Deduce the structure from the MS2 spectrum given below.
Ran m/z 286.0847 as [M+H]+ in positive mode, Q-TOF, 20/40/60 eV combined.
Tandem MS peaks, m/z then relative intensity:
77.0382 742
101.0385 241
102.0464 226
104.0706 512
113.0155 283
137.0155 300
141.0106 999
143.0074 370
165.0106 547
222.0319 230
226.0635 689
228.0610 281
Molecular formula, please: C13H16ClNO4
Structural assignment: OC(=O)CC(NC(=O)COCC)c1ccccc1Cl
What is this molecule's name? 3-(2-chlorophenyl)-3-(2-ethoxyacetamido)propanoic acid
